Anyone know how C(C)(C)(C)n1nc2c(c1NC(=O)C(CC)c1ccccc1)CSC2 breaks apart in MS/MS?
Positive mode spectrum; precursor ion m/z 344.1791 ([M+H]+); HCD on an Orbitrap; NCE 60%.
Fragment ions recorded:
91.0538[96] C7H7+
96.0552[31]
114.0659[3]
117.0697[2] C9H9+
119.0852[22] C9H11+
142.0430[100] C5H8N3S+
